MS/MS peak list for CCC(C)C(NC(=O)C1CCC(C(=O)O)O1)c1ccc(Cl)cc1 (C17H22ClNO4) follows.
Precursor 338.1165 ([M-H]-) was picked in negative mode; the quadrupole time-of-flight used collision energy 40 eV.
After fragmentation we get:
strong (>30%): 193.030 237.056 294.127 [C16H21ClNO2-] 338.118 [C17H21ClNO4-]
medium (5-30%): 72.994 [C2HO3-] 85.030 [C4H5O2-] 111.000 [C6H4Cl-] 195.009 207.046 219.045 227.059 [C13H9NO3-] 250.101 [C14H17ClNO-] 252.081 [C13H15ClNO2-] 263.036 264.117 [C15H19ClNO-] 276.116 [C16H19ClNO-] 281.048 [C13H12ClNO4-]
weak (<5%): 182.061 209.027 245.069 [C13H11NO4-]
CCS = 182.0
